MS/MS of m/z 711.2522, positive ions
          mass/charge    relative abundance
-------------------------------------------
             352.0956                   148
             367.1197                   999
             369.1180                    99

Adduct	[2M+Na]+
Formula	C17H20N4O2S
Fragments	367.1197 C17H20N4NaO2S+
Instrument	Bruker timsTOF Pro 2
Collision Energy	60 eV
Ccs	277.8
